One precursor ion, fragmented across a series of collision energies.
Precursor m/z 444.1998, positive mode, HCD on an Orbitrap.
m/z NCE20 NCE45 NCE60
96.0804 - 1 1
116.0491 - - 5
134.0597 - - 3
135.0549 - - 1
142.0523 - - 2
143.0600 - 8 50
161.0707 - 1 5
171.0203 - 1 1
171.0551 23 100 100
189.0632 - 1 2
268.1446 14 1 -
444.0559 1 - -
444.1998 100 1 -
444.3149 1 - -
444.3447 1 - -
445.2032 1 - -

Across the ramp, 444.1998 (C23H25F3N5O+) is the base peak at the low end and 171.0551 (C10H7N2O+) at the high end.
ADDUCT	[M+H]+
FORMULA	C23H24F3N5O
SMILES	CN(CC1CCN(C(=O)c2cccc(-n3cccn3)c2)CC1)c1cc(C(F)(F)F)ccn1
